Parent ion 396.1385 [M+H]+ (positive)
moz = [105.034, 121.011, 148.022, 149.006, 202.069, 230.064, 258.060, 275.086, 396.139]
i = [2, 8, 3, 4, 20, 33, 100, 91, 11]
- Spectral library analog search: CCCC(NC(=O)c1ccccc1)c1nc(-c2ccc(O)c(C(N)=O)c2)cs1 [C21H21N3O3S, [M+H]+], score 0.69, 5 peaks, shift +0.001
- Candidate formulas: C15H20F3N3O6 (+2.0 ppm), C21H21N3O3S (+2.2 ppm), C17H20F2N5O2P (-2.6 ppm), C9H21F4N9S2 (+3.7 ppm), C10H27ClFN7O2S2 (-7.1 ppm); 138 CHNOPSFCl formulas within 10 ppm
- Proposed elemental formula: C21H21N3O3S
- Can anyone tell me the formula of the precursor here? C21H22N3O3S+
- Fragment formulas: 275.086 C14H15N2O2S+; 258.060 C14H12NO2S+; 230.064 C13H12NOS+; 202.069 C12H12NS+; 121.011 C7H5S+
- Tentative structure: CCC(C)(NC(=O)c1ccccc1)c1nc(-c2ccc(O)c(C(N)=O)c2)cs1
- Which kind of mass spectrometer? Bruker timsTOF Pro 2
- Collision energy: 20/40/60 eV combined
- Collision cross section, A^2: 198.2
